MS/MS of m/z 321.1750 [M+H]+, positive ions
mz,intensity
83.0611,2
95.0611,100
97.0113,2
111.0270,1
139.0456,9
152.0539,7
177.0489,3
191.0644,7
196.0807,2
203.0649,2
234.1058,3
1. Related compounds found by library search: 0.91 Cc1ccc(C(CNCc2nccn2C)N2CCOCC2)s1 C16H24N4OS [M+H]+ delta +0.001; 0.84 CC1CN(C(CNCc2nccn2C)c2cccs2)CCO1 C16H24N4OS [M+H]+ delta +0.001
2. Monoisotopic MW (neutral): 320.1671
3. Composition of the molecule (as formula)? C16H24N4OS
4. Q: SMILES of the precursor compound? CN(Cc1nccn1C)CC(c1cccs1)N1CCOCC1
5. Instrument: Bruker timsTOF Pro 2
6. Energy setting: 40 eV
7. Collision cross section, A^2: 170.8
